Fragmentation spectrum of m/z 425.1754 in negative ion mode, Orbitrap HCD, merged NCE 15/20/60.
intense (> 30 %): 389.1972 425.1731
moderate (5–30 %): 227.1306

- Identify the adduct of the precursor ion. [M+Cl]-
- Major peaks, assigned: 389.1972 C23H25N4O2-; 227.1306 C13H15N4-
- Composition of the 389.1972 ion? C23H25N4O2-
- Neutral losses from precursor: ClH (hydrogen chloride) to 389.1972
- Formula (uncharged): C23H26N4O2
- RDBE: 13
- Report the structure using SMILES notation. COc1ccc(CCC(=O)Nc2ccc3ncnc(N4CCCCC4)c3c2)cc1
- Assigned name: 3-(4-METHOXYPHENYL)-N-[4-(PIPERIDIN-1-YL)QUINAZOLIN-6-YL]PROPANAMIDE
